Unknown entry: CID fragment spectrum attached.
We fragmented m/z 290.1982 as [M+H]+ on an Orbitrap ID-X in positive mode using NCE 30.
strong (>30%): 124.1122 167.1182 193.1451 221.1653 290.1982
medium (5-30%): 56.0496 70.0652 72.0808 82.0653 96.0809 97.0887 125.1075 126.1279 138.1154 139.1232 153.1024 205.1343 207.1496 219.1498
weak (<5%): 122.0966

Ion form [M+H]+; neutral M computed as 290.1982 - 1.0073 = 289.1909.
The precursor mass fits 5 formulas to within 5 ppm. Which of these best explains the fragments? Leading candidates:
C12H24FN5O2 -1.7 ppm, 81%
C15H23N5O +2.3 ppm, 100%
C13H28N3O2P -3.4 ppm, 58%
Fragments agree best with C15H23N5O, which has 7 rings plus double bonds and a +2.3 ppm error.
Annotated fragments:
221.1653 C13H21N2O+, loss of C2H3N3
193.1451 C10H17N4+, loss of C5H7NO
167.1182 C9H15N2O+, loss of C6H9N3
124.1122 C8H14N+, loss of C7H10N4O
70.0652 C4H8N+, loss of C11H16N4O; pyrrolinium (proline/pyrrolidine immonium)
Solution: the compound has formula C15H23N5O and SMILES O=C1C(N2CCCC(Cn3ccnn3)C2)CCN1C1CC1.
